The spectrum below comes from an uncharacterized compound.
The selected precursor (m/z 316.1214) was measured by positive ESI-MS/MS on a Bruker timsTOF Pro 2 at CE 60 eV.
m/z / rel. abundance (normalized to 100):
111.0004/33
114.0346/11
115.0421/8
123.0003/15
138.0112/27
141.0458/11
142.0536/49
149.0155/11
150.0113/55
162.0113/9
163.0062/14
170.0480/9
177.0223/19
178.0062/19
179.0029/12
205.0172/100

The [M+H]+ assignment implies a neutral mass of 316.1214 - 1.0073 = 315.1141 Da.
Of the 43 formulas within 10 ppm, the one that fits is C17H18ClN3O (+0.9 ppm, RDBE 10).
Fragment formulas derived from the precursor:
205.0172 C10H6ClN2O+, loss of C7H13N
177.0223 C9H6ClN2+, loss of C8H13NO
162.0113 C9H5ClN+, loss of C8H14N2O
111.0004 C6H4Cl+, loss of C11H15N3O
Substructures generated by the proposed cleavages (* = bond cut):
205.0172 *C(=O)c1cnn(-c2ccc(Cl)cc2)c1
177.0223 *c1cnn(-c2ccc(Cl)cc2)c1
111.0004 *c1ccc(Cl)cc1
The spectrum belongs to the C17H18ClN3O compound O=C(c1cnn(-c2ccc(Cl)cc2)c1)N1CCC2(CCC2)C1.
